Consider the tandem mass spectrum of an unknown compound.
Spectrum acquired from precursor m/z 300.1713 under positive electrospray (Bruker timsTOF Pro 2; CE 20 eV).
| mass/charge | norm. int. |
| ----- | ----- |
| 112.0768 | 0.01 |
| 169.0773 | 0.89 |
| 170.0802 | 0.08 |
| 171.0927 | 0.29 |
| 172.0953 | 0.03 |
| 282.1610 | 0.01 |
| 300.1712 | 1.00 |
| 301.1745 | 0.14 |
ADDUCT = [M+H]+
FRAGMENTS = 171.0927 C11H11N2+; 169.0773 C11H9N2+
FORMULA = C17H21N3O2
SMILES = OCC1CN(Cc2ccc(-c3ccccn3)nc2)CCC1O
